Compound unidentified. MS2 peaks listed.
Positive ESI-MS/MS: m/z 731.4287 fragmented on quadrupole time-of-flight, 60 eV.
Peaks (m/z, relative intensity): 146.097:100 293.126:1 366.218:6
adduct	[2M+H]+
neutral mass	365.2103
fragments	366.218 C22H28N3O2+, 146.097 C10H12N+
formula	C22H27N3O2
groups	amide; aniline nitrogen; benzene ring
smiles	c1cc(NC(=O)CN2c3ccccc3CC2C)cc(C(=O)N(CC)CC)c1
